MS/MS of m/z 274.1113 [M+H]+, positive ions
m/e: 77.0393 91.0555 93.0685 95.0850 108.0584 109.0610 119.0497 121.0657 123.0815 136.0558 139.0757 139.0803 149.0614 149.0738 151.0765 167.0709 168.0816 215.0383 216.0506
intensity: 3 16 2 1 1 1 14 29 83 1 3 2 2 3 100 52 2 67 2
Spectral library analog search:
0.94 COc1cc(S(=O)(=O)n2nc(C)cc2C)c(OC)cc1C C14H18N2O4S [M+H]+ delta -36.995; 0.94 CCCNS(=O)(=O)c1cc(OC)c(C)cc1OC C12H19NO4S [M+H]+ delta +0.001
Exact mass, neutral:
273.1035
Formula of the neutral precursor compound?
C12H19NO4S
Parent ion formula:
C12H20NO4S+
For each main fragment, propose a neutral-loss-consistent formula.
215.0383 C9H11O4S+, 151.0765 C9H11O2+, 123.0815 C8H11O+
Which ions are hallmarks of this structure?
77.0393 = phenyl
Suggested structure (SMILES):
COc1cc(S(=O)(=O)NC(C)C)c(OC)cc1C
What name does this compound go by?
2,5-dimethoxy-4-methyl-N-(propan-2-yl)benzene-1-sulfonamide
Instrument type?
Bruker timsTOF Pro 2
Which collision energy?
20 eV
CCS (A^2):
158.6
